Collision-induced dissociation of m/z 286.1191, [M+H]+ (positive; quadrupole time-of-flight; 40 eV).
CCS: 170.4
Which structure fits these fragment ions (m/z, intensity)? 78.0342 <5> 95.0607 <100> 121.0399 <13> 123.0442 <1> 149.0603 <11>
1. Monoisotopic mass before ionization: 285.1113
2. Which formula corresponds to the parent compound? C15H15N3O3
3. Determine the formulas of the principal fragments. 149.0603 C9H9O2+; 121.0399 C6H5N2O+; 95.0607 C5H7N2+
4. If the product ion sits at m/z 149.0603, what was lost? C6H7N3O
5. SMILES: C(=O)(NCc1ccc2c(c1)OCCO2)Nc1ccncc1
